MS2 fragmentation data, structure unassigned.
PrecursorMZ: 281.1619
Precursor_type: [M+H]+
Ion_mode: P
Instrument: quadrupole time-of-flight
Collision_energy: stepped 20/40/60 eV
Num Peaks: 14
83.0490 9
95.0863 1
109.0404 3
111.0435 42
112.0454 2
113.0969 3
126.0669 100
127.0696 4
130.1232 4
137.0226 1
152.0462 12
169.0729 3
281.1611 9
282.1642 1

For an [M+H]+ ion, the uncharged species has mass 281.1619 - 1.0073 = 280.1546 Da.
Candidate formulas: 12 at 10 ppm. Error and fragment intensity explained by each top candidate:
C10H21FN4O4 -0.2 ppm, 73%
C13H20N4O3 +3.9 ppm, 96%
C13H20F4N2 -5.8 ppm, 77%
C8H18F2N8O -9.1 ppm, 90%
Only C13H20N4O3 explains m/z 152.0462, assigning it to C6H6N3O2+; C8H18F2N8O does not.
C13H20N4O3 was retained as the molecular formula: +3.9 ppm, RDBE 6, best fragment agreement.
Fragment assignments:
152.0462 C6H6N3O2+, loss of C7H15NO
130.1232 C7H16NO+, loss of C6H5N3O2
126.0669 C5H8N3O+, loss of C8H13NO2
111.0435 C6H7O2+, loss of C7H14N4O
83.0490 C5H7O+, loss of C8H14N4O2
Annotated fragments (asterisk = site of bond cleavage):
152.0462 *C(=O)Nc1ncncc1OC
130.1232 *NC(C)C1CCOCC1
126.0669 *Nc1ncncc1OC
83.0490 *C1CCOCC1
Our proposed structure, COc1cncnc1NC(=O)NC(C)C1CCOCC1, matches the formula C13H20N4O3.
